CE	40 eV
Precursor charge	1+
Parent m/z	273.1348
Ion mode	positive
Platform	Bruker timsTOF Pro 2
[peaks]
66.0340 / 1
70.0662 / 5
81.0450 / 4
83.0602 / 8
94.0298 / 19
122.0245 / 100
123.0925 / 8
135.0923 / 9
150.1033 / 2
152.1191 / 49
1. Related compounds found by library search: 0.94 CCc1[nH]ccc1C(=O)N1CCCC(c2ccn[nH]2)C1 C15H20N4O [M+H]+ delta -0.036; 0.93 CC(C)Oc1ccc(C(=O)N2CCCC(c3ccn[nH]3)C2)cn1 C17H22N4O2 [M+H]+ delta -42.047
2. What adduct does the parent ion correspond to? [M+H]+
3. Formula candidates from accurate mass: C14H16N4O2 (+0.7 ppm), C9H16F4N4O (+5.5 ppm), C12H15F3N4 (+9.7 ppm); 21 CHNOPSFCl formulas within 10 ppm
4. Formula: C14H16N4O2
5. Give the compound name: 3-[3-(1H-pyrazol-5-yl)piperidine-1-carbonyl]pyridin-2-ol
6. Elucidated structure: c1c[nH]c(=O)c(C(=O)N2CCCC(c3ccn[nH]3)C2)c1
